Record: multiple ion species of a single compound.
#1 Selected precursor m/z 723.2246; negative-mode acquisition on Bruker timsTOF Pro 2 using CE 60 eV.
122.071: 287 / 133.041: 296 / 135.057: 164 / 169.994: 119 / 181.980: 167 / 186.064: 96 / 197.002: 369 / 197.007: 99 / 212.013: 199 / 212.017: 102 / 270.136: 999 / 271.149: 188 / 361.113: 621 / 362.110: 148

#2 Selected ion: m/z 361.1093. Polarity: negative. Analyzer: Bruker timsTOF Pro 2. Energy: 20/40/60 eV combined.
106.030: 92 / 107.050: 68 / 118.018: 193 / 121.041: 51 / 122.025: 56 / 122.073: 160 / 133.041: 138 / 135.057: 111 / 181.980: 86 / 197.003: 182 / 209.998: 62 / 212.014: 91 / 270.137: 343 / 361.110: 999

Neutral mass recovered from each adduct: 362.1159 from 723.2246 as [2M-H]-, 362.1166 from 361.1093 as [M-H]-.
Formula: C15H18N6O3S
Fragments: from the [2M-H]- precursor, 212.013 C7H6N3O3S-; 197.002 C7H5N2O3S-; 135.057 C7H7N2O-; 133.041 C7H5N2O-; 122.071 C6H8N3-
Smiles: Cc1noc2ncc(S(=O)(=O)N3CCN(C)C(c4ncc[nH]4)C3)cc12
